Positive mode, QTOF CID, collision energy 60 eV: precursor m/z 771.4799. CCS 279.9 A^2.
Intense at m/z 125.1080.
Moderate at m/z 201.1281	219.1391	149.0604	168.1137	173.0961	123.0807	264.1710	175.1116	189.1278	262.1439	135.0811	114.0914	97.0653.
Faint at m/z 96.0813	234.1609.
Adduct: [2M+H]+
Formula: C22H31N3O3
Fragments: 219.1391 C14H19O2+, 201.1281 C14H17O+, 125.1080 C7H13N2+
Smiles: C(NC(=O)NC1CCCCC1C#N)C1(c2cc(C)ccc2OC)CCOCC1
